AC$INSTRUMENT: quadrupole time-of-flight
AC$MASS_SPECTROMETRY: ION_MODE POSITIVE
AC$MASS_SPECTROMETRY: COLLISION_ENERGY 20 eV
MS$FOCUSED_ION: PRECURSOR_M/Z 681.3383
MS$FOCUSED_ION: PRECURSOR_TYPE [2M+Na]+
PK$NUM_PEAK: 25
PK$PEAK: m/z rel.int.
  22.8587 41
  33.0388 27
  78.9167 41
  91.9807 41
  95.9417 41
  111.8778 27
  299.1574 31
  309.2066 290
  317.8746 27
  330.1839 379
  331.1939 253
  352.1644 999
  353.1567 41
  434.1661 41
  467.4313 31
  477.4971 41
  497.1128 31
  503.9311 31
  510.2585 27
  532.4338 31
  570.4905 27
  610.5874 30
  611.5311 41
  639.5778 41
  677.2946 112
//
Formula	C18H23N3O3
Precursor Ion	C36H46N6NaO6+
